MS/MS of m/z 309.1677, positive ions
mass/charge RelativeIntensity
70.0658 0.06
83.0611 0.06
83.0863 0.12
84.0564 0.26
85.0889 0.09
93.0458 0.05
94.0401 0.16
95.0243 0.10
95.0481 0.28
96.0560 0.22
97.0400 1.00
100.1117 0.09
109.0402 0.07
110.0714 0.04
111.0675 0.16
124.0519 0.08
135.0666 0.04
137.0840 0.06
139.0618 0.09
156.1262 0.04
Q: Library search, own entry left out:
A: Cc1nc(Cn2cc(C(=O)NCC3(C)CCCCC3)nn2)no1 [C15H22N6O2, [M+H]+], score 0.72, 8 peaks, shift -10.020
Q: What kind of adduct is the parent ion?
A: [M+H]+
Q: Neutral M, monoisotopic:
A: 308.1597
Q: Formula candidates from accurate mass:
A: C13H20N6O3 (+2.4 ppm), C13H20F4N4 (-6.4 ppm), C12H24N2O7 (+6.7 ppm), C13H22F6O (+9.5 ppm); 25 CHNOPSFCl formulas within 10 ppm
Q: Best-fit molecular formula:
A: C13H20N6O3
Q: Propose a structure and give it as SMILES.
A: Cc1nc(Cn2cc(C(=O)NC(CO)C(C)(C)C)nn2)no1
Q: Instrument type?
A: Bruker timsTOF Pro 2
Q: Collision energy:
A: 60 eV
Q: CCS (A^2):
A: 177.3
